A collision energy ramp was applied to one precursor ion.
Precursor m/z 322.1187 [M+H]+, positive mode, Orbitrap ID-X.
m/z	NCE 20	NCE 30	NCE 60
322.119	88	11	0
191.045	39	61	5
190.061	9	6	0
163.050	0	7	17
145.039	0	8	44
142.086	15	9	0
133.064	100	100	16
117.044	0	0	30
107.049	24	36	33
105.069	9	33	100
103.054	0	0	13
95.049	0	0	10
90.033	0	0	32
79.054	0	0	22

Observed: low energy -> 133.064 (C9H9O+) base peak; high energy -> 105.069 (C8H9+) base peak.
What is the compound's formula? C18H15N3O3
Please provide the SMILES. O=C(NC1COc2ccccc2C1)c1n[nH]c(=O)c2ccccc12
Known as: N-(3,4-dihydro-2H-1-benzopyran-3-yl)-4-oxo-3,4-dihydrophthalazine-1-carboxamide
